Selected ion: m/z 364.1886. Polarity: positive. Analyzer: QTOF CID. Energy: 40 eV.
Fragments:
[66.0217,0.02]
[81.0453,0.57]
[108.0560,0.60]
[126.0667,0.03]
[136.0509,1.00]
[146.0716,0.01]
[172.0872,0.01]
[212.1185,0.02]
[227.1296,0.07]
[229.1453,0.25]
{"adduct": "[M+H]+", "precursor_ion": "C19H22N7O+", "fragments": "229.1453 C13H17N4+; 227.1296 C13H15N4+; 136.0509 C6H6N3O+; 108.0560 C5H6N3+; 81.0453 C4H5N2+", "formula": "C19H21N7O", "smiles": "CNc1cnc(C(=O)N2CCC(c3nc(-c4ccccc4)n[nH]3)CC2)cn1"}
